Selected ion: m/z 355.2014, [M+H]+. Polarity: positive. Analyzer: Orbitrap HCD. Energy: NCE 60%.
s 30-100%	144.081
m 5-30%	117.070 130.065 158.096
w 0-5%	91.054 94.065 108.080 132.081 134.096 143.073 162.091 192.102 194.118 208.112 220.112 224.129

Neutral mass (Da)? 354.1943
Fragmentation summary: 194.118 C11H16NO2+, 192.102 C11H14NO2+, 158.096 C11H12N+, 144.081 C10H10N+, 143.073 C10H9N+, 134.096 C9H12N+, 130.065 C9H8N+, 117.070 C9H9+
Q: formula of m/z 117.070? C9H9+
Characteristic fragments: 130.065 = indolylmethyl (quinolinium)
Formula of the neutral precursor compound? C21H26N2O3
NP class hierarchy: Alkaloids; Tryptophan alkaloids; Yohimbine-like alkaloids
Which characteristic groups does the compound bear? ester, alcohol, methoxy, tertiary amine, benzene ring, indole, piperidine
Name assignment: .beta.-Yohimbine
Identify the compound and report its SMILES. COC(=O)C1C(O)CCC2CN3CCc4c([nH]c5ccccc45)C3CC21
